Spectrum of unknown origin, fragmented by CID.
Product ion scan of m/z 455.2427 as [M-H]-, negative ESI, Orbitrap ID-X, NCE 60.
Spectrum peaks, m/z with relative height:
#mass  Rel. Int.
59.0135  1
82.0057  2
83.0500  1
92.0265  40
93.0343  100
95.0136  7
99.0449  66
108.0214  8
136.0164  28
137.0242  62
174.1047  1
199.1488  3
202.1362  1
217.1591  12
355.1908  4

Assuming [M-H]-, what neutral mass results? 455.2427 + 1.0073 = 456.2500 Da.
Filtering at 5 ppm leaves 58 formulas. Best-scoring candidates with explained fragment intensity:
C21H37N4O5P -0.4 ppm, 100%
C20H33FN6O5 +0.7 ppm, 100%
C27H36O6 -2.7 ppm, 100%
C23H32N6O4 +3.2 ppm, 100%
Rather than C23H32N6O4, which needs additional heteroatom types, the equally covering C27H36O6 is selected (-2.7 ppm, RDBE 10).
How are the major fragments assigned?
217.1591 C15H21O-, loss of C12H14O5
137.0242 C7H5O3-, loss of C20H30O3
136.0164 C7H4O3-, loss of C20H31O3
108.0214 C6H4O2-, loss of C21H31O4
99.0449 C5H7O2-, loss of C22H28O4
93.0343 C6H5O-, loss of C21H30O5
92.0265 C6H4O-, loss of C21H31O5
Substructure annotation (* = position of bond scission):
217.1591 *C1CC(C)=CC(*)C2(C)CCC(O)(C(C)C)C12
137.0242 *OC(=O)c1ccc(O)cc1
136.0164 *OC(=O)c1ccc(O)cc1
99.0449 *OC(=O)C(C)=CC
Identified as CC=C(C)C(=O)OC1C=C(C)CC(OC(=O)c2ccc(O)cc2)C2C1(C)CCC2(O)C(C)C (molecular formula C27H36O6).
NP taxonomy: Terpenoids / Sesquiterpenoids / Daucane sesquiterpenoids
Usual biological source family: Apiaceae
